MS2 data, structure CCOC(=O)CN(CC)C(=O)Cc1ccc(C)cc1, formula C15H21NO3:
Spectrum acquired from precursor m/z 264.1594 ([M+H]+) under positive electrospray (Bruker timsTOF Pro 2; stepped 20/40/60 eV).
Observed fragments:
77.039  15 <C6H5+>, 79.055  13 <C6H7+>, 103.055  11 <C8H7+>, 104.069  4, 105.070  100 <C8H9+>, 132.103  100 <C6H14NO2+>, 218.118  2 <C13H16NO2+>
Collision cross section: 164.3
